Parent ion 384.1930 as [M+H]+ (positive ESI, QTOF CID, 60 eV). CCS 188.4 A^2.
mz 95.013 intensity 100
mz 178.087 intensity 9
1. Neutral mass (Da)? 383.1845
2. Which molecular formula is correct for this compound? C21H25N3O4
3. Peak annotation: 178.087 C10H12NO2+, 95.013 C5H3O2+
4. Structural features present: amide, benzene ring, piperidine, furan
5. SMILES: C(=O)(NCc1cccc(C(=O)NCC)c1)C1CCCCN1C(=O)c1ccco1
6. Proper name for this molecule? N-{[3-(ethylcarbamoyl)phenyl]methyl}-1-(furan-2-carbonyl)piperidine-2-carboxamide
